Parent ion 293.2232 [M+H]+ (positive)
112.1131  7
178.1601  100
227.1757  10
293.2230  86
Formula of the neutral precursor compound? C17H28N2O2. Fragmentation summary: 227.1757 C12H23N2O2+; 178.1601 C12H20N+; 112.1131 C7H14N+. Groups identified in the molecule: amide; secondary amine; morpholine. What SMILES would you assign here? CC(C)C(NCC1CC2C=CC1C2)C(=O)N1CCOCC1. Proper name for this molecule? 2-[({bicyclo[2.2.1]hept-5-en-2-yl}methyl)amino]-3-methyl-1-(morpholin-4-yl)butan-1-one. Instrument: Bruker timsTOF Pro 2. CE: 20 eV. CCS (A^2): 175.6.
